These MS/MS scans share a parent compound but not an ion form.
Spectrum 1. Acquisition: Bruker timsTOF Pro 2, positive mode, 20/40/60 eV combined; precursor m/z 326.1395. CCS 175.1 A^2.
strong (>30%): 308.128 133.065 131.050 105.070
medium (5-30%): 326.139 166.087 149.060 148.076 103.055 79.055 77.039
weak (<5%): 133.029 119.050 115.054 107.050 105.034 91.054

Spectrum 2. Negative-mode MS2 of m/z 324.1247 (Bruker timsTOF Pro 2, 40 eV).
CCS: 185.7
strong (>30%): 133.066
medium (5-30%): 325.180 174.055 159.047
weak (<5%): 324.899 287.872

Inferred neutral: 325.1322 from 326.1395 as [M+H]+, 325.1320 from 324.1247 as [M-H]-
FORMULA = C19H19NO4
FRAGMENTS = from the [M-H]- precursor, 174.055 C10H8NO2-, 159.047 C10H7O2-, 133.066 C9H9O-
SMILES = O=C(O)c1ccc(CCNC(=O)C2CCOc3ccccc32)cc1
NAME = 4-{2-[(3,4-dihydro-2H-1-benzopyran-4-yl)formamido]ethyl}benzoic acid
